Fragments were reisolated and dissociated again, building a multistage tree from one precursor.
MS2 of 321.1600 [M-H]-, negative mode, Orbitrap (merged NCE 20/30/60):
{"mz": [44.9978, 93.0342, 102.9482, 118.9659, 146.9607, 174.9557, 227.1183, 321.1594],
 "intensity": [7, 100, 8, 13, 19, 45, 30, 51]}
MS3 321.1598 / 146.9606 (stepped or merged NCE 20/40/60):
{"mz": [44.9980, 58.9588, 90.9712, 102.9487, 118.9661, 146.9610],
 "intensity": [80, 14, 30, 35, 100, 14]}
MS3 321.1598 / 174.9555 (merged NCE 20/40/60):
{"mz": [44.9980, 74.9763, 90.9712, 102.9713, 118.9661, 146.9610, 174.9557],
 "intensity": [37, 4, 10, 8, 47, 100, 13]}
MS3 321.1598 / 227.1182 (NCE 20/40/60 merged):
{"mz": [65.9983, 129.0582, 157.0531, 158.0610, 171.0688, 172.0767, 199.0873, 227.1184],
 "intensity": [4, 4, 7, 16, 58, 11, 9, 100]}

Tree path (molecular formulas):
C20H21N2O2-, minus C6H6O gives C14H15N2O-
formula	C20H22N2O2
smiles	Cc1ccc2[nH]c(CNCCCOc3ccccc3)cc(=O)c2c1
